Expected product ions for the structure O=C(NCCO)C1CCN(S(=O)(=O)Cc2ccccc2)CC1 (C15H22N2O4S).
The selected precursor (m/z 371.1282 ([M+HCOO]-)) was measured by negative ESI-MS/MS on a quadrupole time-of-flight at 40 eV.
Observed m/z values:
strong (>30%): 170.028 171.114
medium (5-30%): 63.964 78.974 169.098 171.011
weak (<5%): 64.971 79.958 121.028 155.017 325.123
Ion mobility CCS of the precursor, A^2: 182.4
